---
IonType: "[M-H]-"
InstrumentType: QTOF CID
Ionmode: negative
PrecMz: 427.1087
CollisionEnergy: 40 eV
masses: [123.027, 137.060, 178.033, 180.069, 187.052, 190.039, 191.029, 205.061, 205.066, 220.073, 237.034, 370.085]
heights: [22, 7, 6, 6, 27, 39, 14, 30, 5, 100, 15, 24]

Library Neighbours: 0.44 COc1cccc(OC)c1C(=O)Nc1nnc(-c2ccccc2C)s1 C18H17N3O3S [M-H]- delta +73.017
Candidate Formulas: C15H19Cl2FN10 (+1.1 ppm), C20H20N4O5S (+1.3 ppm), C14H28ClF3N2O3S2 (-5.2 ppm), C12H23Cl2FN10S (-6.8 ppm), C16H23ClF6O4 (-6.8 ppm); 262 CHNOPSFCl formulas within 10 ppm
Formula: C20H20N4O5S
Precursor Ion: C20H19N4O5S-
Rdbe: 13
Groups: amide; imide; methoxy; urea; thioether; benzene ring
Smiles: CNC(=O)NC(=O)C(Sc1nnc(-c2cc(OC)cc(OC)c2)o1)c1ccccc1
